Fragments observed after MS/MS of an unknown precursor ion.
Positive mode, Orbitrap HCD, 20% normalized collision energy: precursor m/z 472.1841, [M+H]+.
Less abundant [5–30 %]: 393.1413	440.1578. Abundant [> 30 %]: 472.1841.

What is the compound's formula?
C25H24F3N3O3
Tentative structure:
CC1(C)CC(=O)C2=C(C1)N(c1cccc(C(F)(F)F)c1)C(N)=C(C(=O)OC)C2c1cccnc1
